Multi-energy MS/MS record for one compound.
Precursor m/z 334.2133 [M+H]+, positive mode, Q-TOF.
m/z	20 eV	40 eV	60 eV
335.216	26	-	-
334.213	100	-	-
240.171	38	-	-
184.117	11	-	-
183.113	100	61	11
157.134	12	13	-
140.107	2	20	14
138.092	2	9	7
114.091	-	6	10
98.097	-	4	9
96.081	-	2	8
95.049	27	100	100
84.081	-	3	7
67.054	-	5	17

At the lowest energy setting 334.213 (C18H28N3O3+) is the base peak; at the highest, 95.049 (C6H7O+) is.
Which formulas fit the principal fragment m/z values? 240.171 C12H22N3O2+, 183.113 C9H15N2O2+, 157.134 C8H17N2O+, 140.107 C8H14NO+, 114.091 C6H12NO+, 95.049 C6H7O+, 67.054 C5H7+
Formula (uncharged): C18H27N3O3
Deduced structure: CC(c1ccco1)N(C(=O)NCC1CN2CCCC2CO1)C1CC1
